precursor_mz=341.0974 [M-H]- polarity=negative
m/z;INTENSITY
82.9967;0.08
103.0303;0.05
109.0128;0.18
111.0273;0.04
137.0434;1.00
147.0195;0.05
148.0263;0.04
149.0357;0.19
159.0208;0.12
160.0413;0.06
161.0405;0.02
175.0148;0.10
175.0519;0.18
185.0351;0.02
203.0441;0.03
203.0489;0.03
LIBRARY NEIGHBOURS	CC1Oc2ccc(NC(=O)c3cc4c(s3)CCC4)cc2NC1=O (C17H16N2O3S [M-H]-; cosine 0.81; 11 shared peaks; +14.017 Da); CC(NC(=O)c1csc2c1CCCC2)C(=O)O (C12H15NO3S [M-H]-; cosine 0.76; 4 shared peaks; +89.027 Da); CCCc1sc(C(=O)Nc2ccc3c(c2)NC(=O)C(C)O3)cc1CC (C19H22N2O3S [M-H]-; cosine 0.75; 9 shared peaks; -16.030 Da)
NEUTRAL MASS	342.1038
FORMULA	C18H18N2O3S
FRAGMENTS	175.0519 C9H7N2O2-, 175.0148 C8H3N2O3-, 160.0413 C9H6NO2-, 159.0208 C8H3N2O2-, 149.0357 C7H5N2O2-, 137.0434 C8H9S-, 109.0128 C6H5S-, 82.9967 C4H3S-
SMILES	N1C(=O)C(C)Oc2ccc(NC(=O)c3cc4c(s3)CCCC4)cc21
INSTRUMENT	Bruker timsTOF Pro 2
COLLISION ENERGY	60 eV
CCS	190.6
